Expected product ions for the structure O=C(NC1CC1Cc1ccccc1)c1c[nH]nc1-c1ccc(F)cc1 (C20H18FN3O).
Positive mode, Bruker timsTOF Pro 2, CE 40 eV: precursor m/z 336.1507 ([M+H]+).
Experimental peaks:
91.0550:5 131.0863:4 134.0407:6 162.0358:16 189.0464:100[C10H6FN2O+]
Ion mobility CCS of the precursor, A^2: 178.6
